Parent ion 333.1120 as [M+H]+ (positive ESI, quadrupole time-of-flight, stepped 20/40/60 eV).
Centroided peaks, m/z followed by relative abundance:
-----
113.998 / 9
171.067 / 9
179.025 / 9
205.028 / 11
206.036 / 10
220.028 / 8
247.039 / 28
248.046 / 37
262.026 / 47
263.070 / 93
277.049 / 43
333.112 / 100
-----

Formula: C16H17ClN4O2
Smiles: C1Oc2ccc(Nc3ncncc3Cl)cc2N(C)C(=O)C1(C)C
